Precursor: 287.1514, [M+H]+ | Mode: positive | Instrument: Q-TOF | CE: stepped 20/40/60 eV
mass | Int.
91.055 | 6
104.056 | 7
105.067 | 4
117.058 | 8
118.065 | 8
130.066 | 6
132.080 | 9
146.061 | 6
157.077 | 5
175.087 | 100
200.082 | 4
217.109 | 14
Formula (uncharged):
C15H18N4O2
Identify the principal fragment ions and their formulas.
217.109 C11H13N4O+; 175.087 C10H11N2O+; 132.080 C9H10N+
Diagnostic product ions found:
91.055 = benzyl/tropylium
Identify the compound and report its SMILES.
o1nc(CNc2ccc3c(c2)C(=O)NCC3)nc1C(C)C
